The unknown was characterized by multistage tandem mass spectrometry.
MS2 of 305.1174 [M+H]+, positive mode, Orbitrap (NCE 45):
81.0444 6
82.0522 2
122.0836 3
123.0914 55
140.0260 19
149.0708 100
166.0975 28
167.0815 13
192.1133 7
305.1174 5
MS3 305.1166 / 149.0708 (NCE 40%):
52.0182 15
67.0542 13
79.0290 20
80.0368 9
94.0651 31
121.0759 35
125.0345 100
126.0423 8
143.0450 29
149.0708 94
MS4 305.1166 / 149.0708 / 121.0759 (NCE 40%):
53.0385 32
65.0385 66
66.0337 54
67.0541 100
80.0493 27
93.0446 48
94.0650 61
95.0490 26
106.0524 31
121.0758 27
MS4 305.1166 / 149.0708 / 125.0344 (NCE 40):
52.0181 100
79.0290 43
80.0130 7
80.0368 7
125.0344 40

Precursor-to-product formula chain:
C15H18ClN4O+, minus C7H9ClN2 gives C8H9N2O+, minus CO gives C7H9N2+
{"formula": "C15H17ClN4O", "smiles": "CC(NC(=O)c1cnc2n1CCCC2)c1ccc(Cl)cn1"}
